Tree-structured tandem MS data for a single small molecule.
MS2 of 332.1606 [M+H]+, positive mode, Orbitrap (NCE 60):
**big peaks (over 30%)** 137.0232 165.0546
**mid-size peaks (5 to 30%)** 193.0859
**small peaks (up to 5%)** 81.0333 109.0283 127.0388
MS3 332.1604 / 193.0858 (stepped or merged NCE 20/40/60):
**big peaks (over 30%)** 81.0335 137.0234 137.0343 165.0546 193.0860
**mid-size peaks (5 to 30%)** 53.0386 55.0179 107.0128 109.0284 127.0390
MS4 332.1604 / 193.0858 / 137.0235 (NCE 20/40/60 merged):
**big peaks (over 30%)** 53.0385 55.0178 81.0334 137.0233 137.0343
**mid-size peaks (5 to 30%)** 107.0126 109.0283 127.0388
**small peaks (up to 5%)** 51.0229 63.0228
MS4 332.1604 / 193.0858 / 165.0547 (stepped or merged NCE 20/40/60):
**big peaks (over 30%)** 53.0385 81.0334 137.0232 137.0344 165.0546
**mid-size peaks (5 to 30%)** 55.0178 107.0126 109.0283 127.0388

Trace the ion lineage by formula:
C17H22N3O4+, minus C6H9N3O gives C11H13O3+, minus C4H8 gives C7H5O3+
C17H22N3O4+, minus C6H9N3O gives C11H13O3+, minus C2H4 gives C9H9O3+
Suggest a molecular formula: C17H21N3O4. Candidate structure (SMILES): CCOc1ccc(C(=O)NCCn2ncccc2=O)cc1OCC.
